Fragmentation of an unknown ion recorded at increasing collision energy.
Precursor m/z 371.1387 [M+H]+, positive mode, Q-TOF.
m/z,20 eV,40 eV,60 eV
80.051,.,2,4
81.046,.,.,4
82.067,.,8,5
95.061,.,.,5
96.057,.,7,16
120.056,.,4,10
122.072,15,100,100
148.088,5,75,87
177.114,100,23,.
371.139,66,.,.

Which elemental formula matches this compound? C18H19ClN6O
Compound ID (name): 3-(4-{2-[3-(4-chlorophenyl)-1,2,4-oxadiazol-5-yl]ethyl}piperazin-1-yl)pyridazine
Tentative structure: Clc1ccc(-c2noc(CCN3CCN(c4cccnn4)CC3)n2)cc1
